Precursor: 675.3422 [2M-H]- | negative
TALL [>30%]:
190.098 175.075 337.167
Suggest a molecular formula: C19H22N4O2. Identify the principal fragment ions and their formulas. 337.167 C19H21N4O2-; 190.098 C10H12N3O-. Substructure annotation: amide, benzene ring, pyridine, pyrazole. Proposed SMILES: Cc1nc2c(c(C)c1CC(=O)NC(C)c1ccccc1)c(=O)[nH]n2C. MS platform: Bruker timsTOF Pro 2. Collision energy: 60 eV. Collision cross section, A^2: 252.2.
